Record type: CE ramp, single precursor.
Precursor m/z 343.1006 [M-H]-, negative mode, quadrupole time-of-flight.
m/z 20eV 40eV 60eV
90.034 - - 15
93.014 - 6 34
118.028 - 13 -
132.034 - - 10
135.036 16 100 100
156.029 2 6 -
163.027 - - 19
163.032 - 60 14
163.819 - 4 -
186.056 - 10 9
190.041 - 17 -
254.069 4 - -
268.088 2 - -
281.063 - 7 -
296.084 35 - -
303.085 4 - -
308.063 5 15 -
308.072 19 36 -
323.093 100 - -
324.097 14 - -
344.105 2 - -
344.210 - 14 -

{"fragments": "323.093 C17H12FN4O2-; 308.072 C16H9FN4O2-; 296.084 C16H11FN3O2-; 118.028 C7H4NO-; 93.014 C6H2F-", "formula": "C17H14F2N4O2", "smiles": "COc1ccc(-c2nc(CNC(=O)c3ccc(F)cc3F)n[nH]2)cc1"}
